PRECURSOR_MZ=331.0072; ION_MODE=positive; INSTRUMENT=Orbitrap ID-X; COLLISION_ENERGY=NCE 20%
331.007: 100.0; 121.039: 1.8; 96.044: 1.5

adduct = [M+H]+
neutral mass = 330.0004
formula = C15H11BrN2O2
smiles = Cc1c(C(=O)Nc2cccnc2)oc2ccc(Br)cc12
